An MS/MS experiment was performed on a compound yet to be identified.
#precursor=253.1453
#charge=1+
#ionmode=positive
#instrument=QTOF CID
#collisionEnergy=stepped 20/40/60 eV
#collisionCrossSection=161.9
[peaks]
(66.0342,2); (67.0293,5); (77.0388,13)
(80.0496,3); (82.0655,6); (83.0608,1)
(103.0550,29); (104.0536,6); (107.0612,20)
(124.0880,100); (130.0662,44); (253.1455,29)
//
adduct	[M+H]+
neutral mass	252.1375
precursor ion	C15H17N4+
fragments	130.0662 C9H8N+, 124.0880 C6H10N3+, 107.0612 C6H7N2+, 103.0550 C8H7+, 77.0388 C6H5+
diagnostic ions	77.0388 = phenyl
formula	C15H16N4
rdbe	10
groups	aniline nitrogen, nitrile, benzene ring, pyrimidine
smiles	Cc1cc(C)nc(NC(C)c2ccc(C#N)cc2)n1
